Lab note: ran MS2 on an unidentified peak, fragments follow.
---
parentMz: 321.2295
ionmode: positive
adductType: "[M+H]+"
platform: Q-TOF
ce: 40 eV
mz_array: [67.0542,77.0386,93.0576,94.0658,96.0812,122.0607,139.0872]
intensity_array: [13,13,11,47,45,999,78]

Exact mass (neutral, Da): 320.2212. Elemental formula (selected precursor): C17H29N4O2+. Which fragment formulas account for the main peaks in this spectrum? 139.0872 C7H11N2O+; 122.0607 C7H8NO+; 94.0658 C6H8N+. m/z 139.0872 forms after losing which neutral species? C10H18N2O. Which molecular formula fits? C17H28N4O2. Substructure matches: amide, tertiary amine, piperidine. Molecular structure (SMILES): CCCNC(=O)CN1CCC(NC(=O)c2c(C)ccn2C)CC1.
